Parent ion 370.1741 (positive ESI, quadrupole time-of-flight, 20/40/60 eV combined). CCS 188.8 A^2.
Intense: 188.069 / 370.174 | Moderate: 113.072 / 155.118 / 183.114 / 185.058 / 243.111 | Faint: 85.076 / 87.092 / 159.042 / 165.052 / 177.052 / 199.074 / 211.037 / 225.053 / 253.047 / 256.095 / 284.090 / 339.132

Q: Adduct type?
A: [M+H]+
Q: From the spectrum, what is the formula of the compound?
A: C18H22F3N3O2
Q: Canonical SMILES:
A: CN1C(=O)CCC(C(=O)N2CCNCC2)C1c1ccc(C(F)(F)F)cc1
Q: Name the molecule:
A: 1-methyl-5-(piperazine-1-carbonyl)-6-[4-(trifluoromethyl)phenyl]piperidin-2-one
